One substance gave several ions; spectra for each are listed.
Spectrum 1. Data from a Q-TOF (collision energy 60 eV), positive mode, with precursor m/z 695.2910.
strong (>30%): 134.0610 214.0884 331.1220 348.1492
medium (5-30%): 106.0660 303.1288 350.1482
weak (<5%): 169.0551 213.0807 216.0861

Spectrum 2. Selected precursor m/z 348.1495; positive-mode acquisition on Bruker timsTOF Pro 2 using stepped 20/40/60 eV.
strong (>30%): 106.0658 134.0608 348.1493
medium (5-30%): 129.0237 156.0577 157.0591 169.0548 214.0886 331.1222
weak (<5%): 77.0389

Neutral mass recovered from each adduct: 347.1419 from 695.2910 as [2M+H]+; 347.1422 from 348.1495 as [M+H]+.
Q: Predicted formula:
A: C16H21N5O2S
Q: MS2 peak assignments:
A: from the [M+H]+ precursor, 331.1222 C16H19N4O2S+, 169.0548 C6H9N4S+, 134.0608 C8H8NO+, 106.0658 C7H8N+, 77.0389 C6H5+
Q: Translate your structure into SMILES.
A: CCn1c(SCc2ccc(C(N)=O)cc2)nnc1N1CCOCC1
